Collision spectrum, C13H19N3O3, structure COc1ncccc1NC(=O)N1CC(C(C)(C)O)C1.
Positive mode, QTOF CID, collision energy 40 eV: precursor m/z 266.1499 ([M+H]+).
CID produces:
Minor	91.029 [C5H3N2+] / 92.037 [C5H4N2+] / 95.061 [C5H7N2+] / 108.032 [C5H4N2O+]
Intermediate	119.025 [C6H3N2O+] / 123.056 [C6H7N2O+]
Dominant	136.028 [C6H4N2O2+] / 151.051 [C7H7N2O2+]
